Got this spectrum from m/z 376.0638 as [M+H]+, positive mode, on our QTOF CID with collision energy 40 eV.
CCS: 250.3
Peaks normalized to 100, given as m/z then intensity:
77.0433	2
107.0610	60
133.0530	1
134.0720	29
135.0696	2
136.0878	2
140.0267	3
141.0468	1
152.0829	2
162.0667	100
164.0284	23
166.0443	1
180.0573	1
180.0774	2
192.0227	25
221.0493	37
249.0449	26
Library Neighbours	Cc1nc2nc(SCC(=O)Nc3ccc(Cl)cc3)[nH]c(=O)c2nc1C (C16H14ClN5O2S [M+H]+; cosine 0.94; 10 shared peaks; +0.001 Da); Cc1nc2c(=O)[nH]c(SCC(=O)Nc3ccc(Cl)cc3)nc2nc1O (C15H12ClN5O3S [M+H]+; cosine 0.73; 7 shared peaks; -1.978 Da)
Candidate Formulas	C21H13NO4S (0.0 ppm), C16H14ClN5O2S (+2.3 ppm), C16H11ClFN5O3 (+8.2 ppm), C11H16F2NO9P (+9.2 ppm); 157 CHNOPSFCl formulas within 10 ppm
Formula	C16H14ClN5O2S
Fragments	249.0449 C10H9N4O2S+, 221.0493 C9H9N4OS+, 192.0227 C8H6N3OS+, 140.0267 C7H7ClN+
Smiles	c1c(Cl)cccc1NC(=O)CSc1nc2nc(C)c(C)nc2c(=O)[nH]1
